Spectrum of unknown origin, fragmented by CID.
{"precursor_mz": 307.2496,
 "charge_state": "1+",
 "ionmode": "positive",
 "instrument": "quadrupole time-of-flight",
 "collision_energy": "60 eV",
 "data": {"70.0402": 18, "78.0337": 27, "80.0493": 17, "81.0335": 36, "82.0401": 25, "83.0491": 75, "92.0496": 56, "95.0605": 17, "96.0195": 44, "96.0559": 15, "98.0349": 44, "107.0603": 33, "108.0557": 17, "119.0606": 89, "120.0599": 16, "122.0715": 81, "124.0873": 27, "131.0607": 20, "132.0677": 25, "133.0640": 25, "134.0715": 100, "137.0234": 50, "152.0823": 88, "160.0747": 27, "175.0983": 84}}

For [M+H]+ the neutral molecule weighs 307.2496 - 1.0073 = 306.2423.
Only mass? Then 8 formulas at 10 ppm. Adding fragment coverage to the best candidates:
C17H30N4O +1.2 ppm, 81%
C15H35N2O2P -4.2 ppm, 18%
C10H27FN10 +6.2 ppm, 22%
The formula C17H30N4O best accounts for the observed fragments, at +1.2 ppm and RDBE 5.
Product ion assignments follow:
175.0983 C9H11N4+, loss of C8H20O
152.0823 C7H10N3O+, loss of C10H21N
134.0715 C7H8N3+, loss of C10H23NO
122.0715 C6H8N3+, loss of C11H23NO
119.0606 C7H7N2+, loss of C10H24N2O
98.0349 C3H4N3O+, loss of C14H27N
96.0195 C3H2N3O+, loss of C14H29N
92.0496 C6H6N+, loss of C11H25N3O
83.0491 C5H7O+, loss of C12H24N4
Substructures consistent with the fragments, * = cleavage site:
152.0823 *CC1CCOC1c1ncn[nH]1
98.0349 *OC(*)c1ncn[nH]1
96.0195 *OC(*)c1ncn[nH]1
83.0491 *CC1CCOC1*
These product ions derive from CC(C)C1CCC(CNCC2CCOC2c2ncn[nH]2)CC1, molecular formula C17H30N4O.
